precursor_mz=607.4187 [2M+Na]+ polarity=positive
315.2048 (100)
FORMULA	C17H28N2O2
INSTRUMENT	Bruker timsTOF Pro 2
COLLISION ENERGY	40 eV
CCS	259.2
